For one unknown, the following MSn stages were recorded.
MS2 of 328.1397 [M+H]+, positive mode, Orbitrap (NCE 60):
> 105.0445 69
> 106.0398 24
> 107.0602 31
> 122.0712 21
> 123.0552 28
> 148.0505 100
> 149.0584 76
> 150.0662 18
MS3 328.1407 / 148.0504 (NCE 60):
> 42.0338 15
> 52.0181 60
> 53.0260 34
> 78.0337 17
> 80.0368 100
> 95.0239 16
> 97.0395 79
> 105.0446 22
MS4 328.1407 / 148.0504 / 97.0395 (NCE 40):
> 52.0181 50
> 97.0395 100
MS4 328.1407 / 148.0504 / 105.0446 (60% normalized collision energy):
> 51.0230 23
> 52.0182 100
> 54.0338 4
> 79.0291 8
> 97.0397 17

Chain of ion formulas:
C16H18N5O3+, minus C9H12N2O2 gives C7H6N3O+, minus C3HN gives C4H5N2O+
C16H18N5O3+, minus C9H12N2O2 gives C7H6N3O+, minus CHNO gives C6H5N2+
formula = C16H17N5O3
smiles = CC1(c2cnccn2)NC(=O)N(Cc2noc3c2CCCC3)C1=O
